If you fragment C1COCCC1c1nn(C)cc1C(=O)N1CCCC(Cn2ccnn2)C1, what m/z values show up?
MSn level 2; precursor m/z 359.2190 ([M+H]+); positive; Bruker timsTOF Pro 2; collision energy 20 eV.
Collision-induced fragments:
147.0921/5 <C9H11N2+>;
165.1023/3 <C9H13N2O+>;
193.0978/100 <C10H13N2O2+>;
290.1862/3 <C16H24N3O2+>;
359.2194/32 <C18H27N6O2+>
CCS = 179.4
